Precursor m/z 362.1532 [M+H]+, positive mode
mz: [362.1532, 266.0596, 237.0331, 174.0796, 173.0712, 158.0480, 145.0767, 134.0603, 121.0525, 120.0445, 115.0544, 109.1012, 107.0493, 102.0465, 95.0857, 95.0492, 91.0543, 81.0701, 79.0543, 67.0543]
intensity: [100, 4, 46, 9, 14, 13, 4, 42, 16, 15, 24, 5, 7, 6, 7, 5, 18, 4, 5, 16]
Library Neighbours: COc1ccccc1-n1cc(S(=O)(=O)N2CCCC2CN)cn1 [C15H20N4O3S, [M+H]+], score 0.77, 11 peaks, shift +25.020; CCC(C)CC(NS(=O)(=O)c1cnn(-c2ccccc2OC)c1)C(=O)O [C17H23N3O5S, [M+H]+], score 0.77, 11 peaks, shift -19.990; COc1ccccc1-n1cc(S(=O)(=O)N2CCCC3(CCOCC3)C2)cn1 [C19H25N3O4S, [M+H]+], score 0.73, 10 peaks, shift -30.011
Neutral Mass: 361.1460
Candidate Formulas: C18H23N3O3S (-0.2 ppm), C16H25FNO5P (+1.3 ppm), C10H27N5O5S2 (+1.6 ppm), C26H19NO (-2.1 ppm), C13H24ClN7OS (+2.1 ppm); 39 CHNOPSFCl formulas within 5 ppm
Formula: C18H23N3O3S
Smiles: COc1ccccc1-n1cc(S(=O)(=O)N2CC3(CCCCC3)C2)cn1
Instrument: Orbitrap ID-X, MSn scans merged into one pseudo-MS2
Collision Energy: NCE 15/20/40/45/60 merged
